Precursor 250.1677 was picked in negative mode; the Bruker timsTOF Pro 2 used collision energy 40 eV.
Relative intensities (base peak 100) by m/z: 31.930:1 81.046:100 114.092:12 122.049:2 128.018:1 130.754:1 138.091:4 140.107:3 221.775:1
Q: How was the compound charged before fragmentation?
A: [M-H]-
Q: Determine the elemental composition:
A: C12H21N5O
Q: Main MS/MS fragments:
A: 140.107 C8H14NO-; 114.092 C6H12NO-
Q: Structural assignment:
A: CCC(CC)C(=O)NC(C)c1nnnn1C1CC1
